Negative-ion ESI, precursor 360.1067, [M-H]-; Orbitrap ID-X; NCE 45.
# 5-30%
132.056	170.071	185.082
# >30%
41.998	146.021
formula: C17H14F3N5O
smiles: FC(F)(F)c1ccc(C(=O)N2CCc3c(cnc4cc(C)nn34)C2)cn1
